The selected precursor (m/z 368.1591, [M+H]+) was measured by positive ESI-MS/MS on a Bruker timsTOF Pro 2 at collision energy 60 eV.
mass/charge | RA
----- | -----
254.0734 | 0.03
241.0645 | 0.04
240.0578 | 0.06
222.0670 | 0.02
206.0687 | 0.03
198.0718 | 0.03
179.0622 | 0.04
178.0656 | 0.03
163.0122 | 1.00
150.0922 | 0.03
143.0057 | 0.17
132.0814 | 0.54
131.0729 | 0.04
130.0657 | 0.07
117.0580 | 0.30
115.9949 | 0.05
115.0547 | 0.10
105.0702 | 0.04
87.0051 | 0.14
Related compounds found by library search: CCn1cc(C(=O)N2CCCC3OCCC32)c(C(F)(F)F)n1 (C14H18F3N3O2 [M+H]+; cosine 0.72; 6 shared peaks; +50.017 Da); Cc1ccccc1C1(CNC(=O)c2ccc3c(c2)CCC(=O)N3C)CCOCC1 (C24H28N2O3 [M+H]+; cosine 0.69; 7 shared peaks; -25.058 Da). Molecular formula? C18H20F3N3O2. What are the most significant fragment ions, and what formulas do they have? 163.0122 C5H2F3N2O+, 143.0057 C5HF2N2O+, 131.0729 C9H9N+, 115.0547 C9H7+, 105.0702 C8H9+. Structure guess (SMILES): CC(C)(C)n1ncc(C(=O)N2CC(CO)c3ccccc32)c1C(F)(F)F.
